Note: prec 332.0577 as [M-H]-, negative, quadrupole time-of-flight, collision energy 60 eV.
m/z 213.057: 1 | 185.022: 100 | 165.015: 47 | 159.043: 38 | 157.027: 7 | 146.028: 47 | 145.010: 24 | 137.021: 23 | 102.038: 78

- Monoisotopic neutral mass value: 333.0646
- Formula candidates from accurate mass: C14H14F3NO3S (+1.0 ppm), C11H13ClF5N3O (-5.3 ppm), C11H16Cl2F3N3O (+8.2 ppm), C7H15ClF2N7O2P (-9.5 ppm); 82 CHNOPSFCl formulas within 10 ppm
- Formula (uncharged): C14H14F3NO3S
- What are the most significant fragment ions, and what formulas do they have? 185.022 C9H4F3O-, 165.015 C9H3F2O-, 159.043 C8H6F3-, 157.027 C8H4F3-, 146.028 C5H8NO2S-, 145.010 C9H2FO-, 137.021 C8H3F2-, 102.038 C4H8NS-
- Going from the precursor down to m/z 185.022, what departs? C5H9NO2S
- Exam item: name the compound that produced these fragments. 3-{2-[4-(trifluoromethyl)phenyl]acetamido}thiolane-3-carboxylic acid
- Tentative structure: N(C(=O)Cc1ccc(C(F)(F)F)cc1)C1(C(=O)O)CCSC1
